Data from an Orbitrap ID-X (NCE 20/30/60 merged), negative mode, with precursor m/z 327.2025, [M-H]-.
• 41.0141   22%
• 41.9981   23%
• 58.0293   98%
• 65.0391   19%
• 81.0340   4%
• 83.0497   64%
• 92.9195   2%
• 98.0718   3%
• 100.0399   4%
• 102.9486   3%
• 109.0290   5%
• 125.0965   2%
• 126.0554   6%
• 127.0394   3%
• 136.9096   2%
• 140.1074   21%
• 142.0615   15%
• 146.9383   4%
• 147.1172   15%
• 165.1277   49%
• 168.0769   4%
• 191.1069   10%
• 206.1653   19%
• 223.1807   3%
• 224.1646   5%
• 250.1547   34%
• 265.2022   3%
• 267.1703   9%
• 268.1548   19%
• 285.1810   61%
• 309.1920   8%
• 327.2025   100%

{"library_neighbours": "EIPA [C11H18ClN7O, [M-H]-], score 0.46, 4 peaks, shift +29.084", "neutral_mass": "328.2111", "formula": "C15H28N4O4", "precursor_ion": "C15H27N4O4-", "fragments": "250.1547 C13H20N3O2-, 206.1653 C12H20N3-, 165.1277 C11H17O-, 140.1074 C8H14NO-, 83.0497 C5H7O-, 58.0293 C2H4NO-, 41.9981 CNO-, 41.0141 CHN2-", "smiles": "CCC(CC)C(NC(C)=O)C1C(N=C(N)N)CC(C(=O)O)C1O", "name": "Peramivir"}
